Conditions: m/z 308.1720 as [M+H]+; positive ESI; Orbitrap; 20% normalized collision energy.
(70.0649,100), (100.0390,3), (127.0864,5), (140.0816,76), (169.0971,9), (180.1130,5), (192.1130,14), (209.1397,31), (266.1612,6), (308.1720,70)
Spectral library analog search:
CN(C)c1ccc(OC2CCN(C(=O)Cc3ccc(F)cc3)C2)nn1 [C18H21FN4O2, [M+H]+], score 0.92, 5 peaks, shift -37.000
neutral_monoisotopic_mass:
307.1644
Candidate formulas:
C14H21N5O3 (+0.9 ppm), C12H23F2N5S (+1.6 ppm), C9H22ClN9O (+3.7 ppm); 6 CHNOPSFCl formulas within 5 ppm
From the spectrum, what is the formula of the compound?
C14H21N5O3
Write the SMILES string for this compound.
CC(=O)NCC(=O)N1CCC(Oc2ccc(N(C)C)nn2)C1
